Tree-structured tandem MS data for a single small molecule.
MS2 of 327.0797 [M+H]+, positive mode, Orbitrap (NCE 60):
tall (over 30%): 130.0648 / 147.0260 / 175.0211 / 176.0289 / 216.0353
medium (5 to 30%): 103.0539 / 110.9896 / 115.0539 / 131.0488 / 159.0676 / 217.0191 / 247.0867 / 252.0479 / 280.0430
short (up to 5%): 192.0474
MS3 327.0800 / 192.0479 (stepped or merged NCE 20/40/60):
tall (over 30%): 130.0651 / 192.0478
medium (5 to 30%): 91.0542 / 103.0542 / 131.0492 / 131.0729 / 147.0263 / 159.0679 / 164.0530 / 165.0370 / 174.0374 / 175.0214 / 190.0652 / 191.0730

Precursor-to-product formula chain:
C17H15N2O3S+, minus C7H5NO2 gives C10H10NOS+
What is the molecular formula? C17H14N2O3S. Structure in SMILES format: OC(CNc1nc2ccccc2o1)c1ccc(-c2ccco2)s1.
